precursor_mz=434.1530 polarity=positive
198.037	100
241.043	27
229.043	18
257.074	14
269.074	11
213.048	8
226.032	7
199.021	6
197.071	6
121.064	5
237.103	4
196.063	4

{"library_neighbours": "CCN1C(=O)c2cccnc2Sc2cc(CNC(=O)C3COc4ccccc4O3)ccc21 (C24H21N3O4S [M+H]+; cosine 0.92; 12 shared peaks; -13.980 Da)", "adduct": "[M+H]+", "formula": "C24H23N3O3S", "precursor_ion": "C24H24N3O3S+", "fragments": "269.074 C15H13N2OS+; 257.074 C14H13N2OS+; 241.043 C13H9N2OS+; 229.043 C12H9N2OS+; 226.032 C13H8NOS+; 213.048 C12H9N2S+; 198.037 C12H8NS+; 197.071 C12H9N2O+", "groups": "amide; lactam; benzene ring; pyridine", "smiles": "CCN1C(=O)c2cccnc2Sc2cc(CNC(=O)COc3cccc(C)c3)ccc21", "name": "N-[(6-ETHYL-5-OXO-5,6-DIHYDROPYRIDO[2,3-B][1,5]BENZOTHIAZEPIN-9-YL)METHYL]-2-(3-METHYLPHENOXY)ACETAMIDE", "instrument": "Orbitrap ID-X", "collision_energy": "NCE 60"}
